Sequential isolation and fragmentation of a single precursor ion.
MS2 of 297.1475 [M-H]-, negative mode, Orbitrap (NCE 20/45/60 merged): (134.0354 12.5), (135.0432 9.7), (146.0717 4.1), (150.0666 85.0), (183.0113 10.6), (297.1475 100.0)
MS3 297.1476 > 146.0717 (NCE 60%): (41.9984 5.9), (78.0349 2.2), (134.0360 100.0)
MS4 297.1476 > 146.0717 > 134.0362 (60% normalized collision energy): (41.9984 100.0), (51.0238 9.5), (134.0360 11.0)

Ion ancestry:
C15H17N6O- -(C7H9N3O)-> C8H8N3-
Q: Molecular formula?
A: C15H18N6O
Q: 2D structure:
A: Cc1nn(C)c2ncc(C(=O)Nc3cc(C(C)C)[nH]n3)cc12
